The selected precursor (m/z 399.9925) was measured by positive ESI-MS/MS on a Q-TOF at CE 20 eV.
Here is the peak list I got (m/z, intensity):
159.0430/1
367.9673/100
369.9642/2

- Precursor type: [M+H]+
- Formulas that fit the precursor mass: C15H11Cl2N3O4S (+1.2 ppm), C9H8F6N3O4PS (-6.3 ppm), C10H13ClF3NO6S2 (+6.8 ppm), C19H2ClF4N3O (+7.4 ppm); 195 CHNOPSFCl formulas within 10 ppm
- Candidate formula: C15H11Cl2N3O4S
- Molecular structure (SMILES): COC(=O)c1n[nH]c2ccc(NS(=O)(=O)c3ccc(Cl)c(Cl)c3)cc12
